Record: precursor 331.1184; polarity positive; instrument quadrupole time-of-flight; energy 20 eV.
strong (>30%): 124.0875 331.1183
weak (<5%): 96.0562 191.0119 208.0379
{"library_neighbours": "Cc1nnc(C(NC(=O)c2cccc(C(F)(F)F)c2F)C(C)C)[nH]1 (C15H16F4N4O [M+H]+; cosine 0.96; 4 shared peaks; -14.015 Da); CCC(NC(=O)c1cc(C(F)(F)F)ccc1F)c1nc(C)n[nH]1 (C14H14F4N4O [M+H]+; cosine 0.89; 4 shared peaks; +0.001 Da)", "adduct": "[M+H]+", "neutral_mass": "330.1104", "candidate_formulas": "C13H21F3O4S (-0.4 ppm), C14H14F4N4O (+2.3 ppm), C8H20Cl2N8O2 (+7.6 ppm), C9H17F3N6O2S (+7.7 ppm), C14H20ClFN4S (+9.1 ppm); 67 CHNOPSFCl formulas within 10 ppm", "formula": "C14H14F4N4O", "name": "2-fluoro-N-[1-(3-methyl-1H-1,2,4-triazol-5-yl)propyl]-3-(trifluoromethyl)benzamide", "smiles": "CCC(NC(=O)c1cccc(C(F)(F)F)c1F)c1nc(C)n[nH]1"}
